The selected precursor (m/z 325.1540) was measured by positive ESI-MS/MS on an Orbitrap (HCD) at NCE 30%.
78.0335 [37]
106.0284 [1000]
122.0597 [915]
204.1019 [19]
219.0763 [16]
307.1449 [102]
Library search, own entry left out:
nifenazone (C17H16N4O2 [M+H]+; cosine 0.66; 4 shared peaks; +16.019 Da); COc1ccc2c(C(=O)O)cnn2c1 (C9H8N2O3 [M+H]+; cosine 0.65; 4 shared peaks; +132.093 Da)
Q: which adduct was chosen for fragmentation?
[M+H]+
Mass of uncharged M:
324.1474
Determine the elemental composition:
C19H20N2O3
Major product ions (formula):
122.0597 C7H8NO+, 106.0284 C6H4NO+, 78.0335 C5H4N+
Q: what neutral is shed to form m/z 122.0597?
C12H13NO2
Compute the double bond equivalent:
11
Detected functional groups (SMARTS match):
lactam, ketone, alcohol, benzene ring, pyridine
Elucidated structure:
N1(CCCC)C(=O)C(O)(CC(=O)c2cccnc2)c2ccccc21
